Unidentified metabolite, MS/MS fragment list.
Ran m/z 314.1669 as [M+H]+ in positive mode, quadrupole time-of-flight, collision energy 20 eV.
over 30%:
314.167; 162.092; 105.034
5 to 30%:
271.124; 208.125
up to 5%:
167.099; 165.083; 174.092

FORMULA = C18H20FN3O
SMILES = O=C(c1ccccc1)N1CCCN(Cc2ccncc2F)CC1
NAME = 1-benzoyl-4-[(3-fluoropyridin-4-yl)methyl]-1,4-diazepane
